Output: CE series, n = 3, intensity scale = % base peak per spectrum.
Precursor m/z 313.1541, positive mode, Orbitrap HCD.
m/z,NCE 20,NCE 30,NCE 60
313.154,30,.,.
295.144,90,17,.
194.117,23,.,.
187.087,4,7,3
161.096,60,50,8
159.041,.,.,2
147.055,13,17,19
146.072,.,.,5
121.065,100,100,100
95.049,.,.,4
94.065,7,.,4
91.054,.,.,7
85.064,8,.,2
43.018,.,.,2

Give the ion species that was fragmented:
[M+H]+
MS2 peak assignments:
295.144 C18H19N2O2+; 194.117 C11H16NO2+; 161.096 C11H13O+; 147.055 C8H7N2O+; 121.065 C8H9O+
What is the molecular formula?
C18H20N2O3
Connectivity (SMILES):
COc1ccc(CC(C)(O)CNc2nc3ccccc3o2)cc1
